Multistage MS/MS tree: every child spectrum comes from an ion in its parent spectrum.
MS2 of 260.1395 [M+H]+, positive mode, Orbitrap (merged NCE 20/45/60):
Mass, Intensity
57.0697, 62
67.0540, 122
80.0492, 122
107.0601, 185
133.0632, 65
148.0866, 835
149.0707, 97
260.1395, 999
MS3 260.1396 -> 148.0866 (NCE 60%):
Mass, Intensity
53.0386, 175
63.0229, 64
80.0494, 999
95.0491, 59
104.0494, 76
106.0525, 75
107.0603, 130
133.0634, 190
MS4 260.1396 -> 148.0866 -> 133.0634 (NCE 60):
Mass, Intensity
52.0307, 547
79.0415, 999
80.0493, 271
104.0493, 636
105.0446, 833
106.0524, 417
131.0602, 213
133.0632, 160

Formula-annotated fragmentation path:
C14H18N3O2+ -(C6H8O2)-> C8H10N3+ -(CH3)-> C7H7N3+
Formula: C14H17N3O2
Smiles: C1COCCC1C(=O)Nc1ccc2c(C)[nH]nc2c1
